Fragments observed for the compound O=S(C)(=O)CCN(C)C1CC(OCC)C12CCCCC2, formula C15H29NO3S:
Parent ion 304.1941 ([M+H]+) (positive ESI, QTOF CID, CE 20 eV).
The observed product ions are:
[304.195 [100] = C15H30NO3S+, 121.102 [46] = C9H13+, 167.144 [38] = C11H19O+, 258.153 [10] = C13H24NO2S+, 85.065 [8] = C5H9O+, 93.070 [7] = C7H9+, 138.059 [7] = C4H12NO2S+, 139.113 [4] = C9H15O+, 79.055 [4] = C6H7+, 123.117 [2] = C9H15+, 81.070 [2] = C6H9+]
